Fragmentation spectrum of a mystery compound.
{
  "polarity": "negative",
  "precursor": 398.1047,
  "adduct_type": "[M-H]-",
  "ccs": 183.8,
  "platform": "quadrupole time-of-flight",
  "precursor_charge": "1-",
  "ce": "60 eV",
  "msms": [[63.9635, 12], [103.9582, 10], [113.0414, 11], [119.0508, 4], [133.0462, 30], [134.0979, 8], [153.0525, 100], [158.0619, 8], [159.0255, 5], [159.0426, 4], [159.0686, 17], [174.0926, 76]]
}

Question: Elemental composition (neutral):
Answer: C19H20F3NO3S
Question: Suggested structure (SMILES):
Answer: CC(C)c1cccc(NC(=O)CS(=O)(=O)Cc2ccccc2C(F)(F)F)c1
